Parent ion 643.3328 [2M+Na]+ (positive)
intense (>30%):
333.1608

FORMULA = C16H26N2O2S
INSTRUMENT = Bruker timsTOF Pro 2
COLLISION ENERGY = 20 eV
CCS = 244.3
